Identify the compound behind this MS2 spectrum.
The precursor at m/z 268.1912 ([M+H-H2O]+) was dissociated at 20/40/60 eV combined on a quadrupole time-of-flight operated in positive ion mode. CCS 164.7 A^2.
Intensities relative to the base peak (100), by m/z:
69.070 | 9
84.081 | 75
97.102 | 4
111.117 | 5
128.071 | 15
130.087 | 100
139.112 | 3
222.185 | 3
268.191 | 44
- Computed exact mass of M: 285.1940
- The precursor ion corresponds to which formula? C15H26NO3+
- Neutral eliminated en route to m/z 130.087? C9H14O
- Diagnostic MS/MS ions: 84.081 = tetrahydropyridinium (piperidine type)
- Formula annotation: C15H27NO4
- Report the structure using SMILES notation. CCCC(O)(CCC)CC(=O)N1CCCCC1C(=O)O
- So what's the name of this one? (2R)-1-(3-hydroxy-3-propylhexanoyl)piperidine-2-carboxylic acid
